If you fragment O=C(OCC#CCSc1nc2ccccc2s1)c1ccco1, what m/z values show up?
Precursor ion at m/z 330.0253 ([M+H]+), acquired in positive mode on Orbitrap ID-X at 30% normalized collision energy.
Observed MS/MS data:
+++ (over 30%): m/z 218.009	95.013
++ (5 to 30%): m/z 163.039	186.037	109.011	174.037
+ (up to 5%): m/z 91.054	185.029	173.029	142.065	113.023
